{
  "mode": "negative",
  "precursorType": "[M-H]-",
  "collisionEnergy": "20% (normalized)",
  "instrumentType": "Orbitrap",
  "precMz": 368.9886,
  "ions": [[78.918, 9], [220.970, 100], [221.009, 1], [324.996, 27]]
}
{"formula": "C17H11BrN2O3", "groups": "carboxylic acid; amide; benzene ring; pyridine; aryl bromide", "smiles": "O=C(O)c1ccccc1C(=O)Nc1ccc(Br)c2cccnc12"}
